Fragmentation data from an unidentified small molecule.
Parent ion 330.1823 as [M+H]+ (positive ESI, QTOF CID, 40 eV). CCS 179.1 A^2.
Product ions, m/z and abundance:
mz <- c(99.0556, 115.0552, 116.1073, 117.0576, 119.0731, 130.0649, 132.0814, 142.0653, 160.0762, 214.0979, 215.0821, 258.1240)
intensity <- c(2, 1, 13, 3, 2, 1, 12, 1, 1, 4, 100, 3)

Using [M+H]+, the arithmetic 330.1823 - 1.0073 gives 329.1750 Da for M.
Even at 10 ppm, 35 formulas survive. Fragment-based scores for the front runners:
C11H23N9OS +1.2 ppm, 96%
C18H23N3O3 +3.3 ppm, 100%
C11H20FN9O2 +8.0 ppm, 99%
Best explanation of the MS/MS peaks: C18H23N3O3 (+3.3 ppm, RDBE 9).
Reading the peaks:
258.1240 C14H16N3O2+, loss of C4H8O
215.0821 C12H11N2O2+, loss of C6H13NO
214.0979 C12H12N3O+, loss of C6H12O2
116.1073 C6H14NO+, loss of C12H10N2O2
With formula C18H23N3O3, the structure that explains the spectrum is C1CN(C(=O)c2nn(-c3ccccc3CC)cc2O)C(C)CCO1.
